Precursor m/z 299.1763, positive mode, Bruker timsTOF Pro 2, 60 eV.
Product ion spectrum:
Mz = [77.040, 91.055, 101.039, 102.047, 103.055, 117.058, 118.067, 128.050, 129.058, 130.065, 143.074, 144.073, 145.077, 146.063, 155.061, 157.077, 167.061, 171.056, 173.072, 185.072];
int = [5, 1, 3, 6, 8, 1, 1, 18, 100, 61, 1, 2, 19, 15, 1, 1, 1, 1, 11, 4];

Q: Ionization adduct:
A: [M+H]+
Q: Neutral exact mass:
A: 298.1681
Q: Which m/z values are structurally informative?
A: 77.040 = phenyl
Q: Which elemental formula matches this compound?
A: C18H22N2O2
Q: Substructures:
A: amide, benzene ring, pyridine
Q: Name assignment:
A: N-[(4-ethyloxan-4-yl)methyl]quinoline-4-carboxamide
Q: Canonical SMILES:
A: CCC1(CNC(=O)c2ccnc3ccccc23)CCOCC1
